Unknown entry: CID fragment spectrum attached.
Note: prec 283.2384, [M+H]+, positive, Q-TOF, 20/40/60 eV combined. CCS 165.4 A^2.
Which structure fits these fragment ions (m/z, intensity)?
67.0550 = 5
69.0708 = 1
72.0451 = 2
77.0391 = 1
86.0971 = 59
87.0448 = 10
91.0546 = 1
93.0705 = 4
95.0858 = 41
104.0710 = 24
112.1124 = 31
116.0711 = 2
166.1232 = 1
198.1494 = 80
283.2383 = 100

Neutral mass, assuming [M+H]+: 283.2384 - 1.0073 = 282.2311 Da.
Candidates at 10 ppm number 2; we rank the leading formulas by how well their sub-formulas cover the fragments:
C16H30N2O2 +1.4 ppm, 70%
C9H27FN8O +6.9 ppm, 0%
C16H30N2O2 is favoured by the fragmentation data (+1.4 ppm; RDBE 3).
Major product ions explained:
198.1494 C11H20NO2+, loss of piperidine (C5H11N)
112.1124 C7H14N+, loss of C9H17NO2
104.0710 C4H10NO2+, loss of C12H21N
95.0858 C7H11+, loss of C9H20N2O2
86.0971 C5H12N+, loss of C11H19NO2
Interpreted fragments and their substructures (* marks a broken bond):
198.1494 *C1(CNC(=O)CCOC)CCCCC1
112.1124 *NCC1(*)CCCCC1
104.0710 *NC(=O)CCOC
95.0858 *CC1(*)CCCCC1
These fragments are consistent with 3-methoxy-N-{[1-(piperidin-1-yl)cyclohexyl]methyl}propanamide, C16H30N2O2 (COCCC(=O)NCC1(N2CCCCC2)CCCCC1).
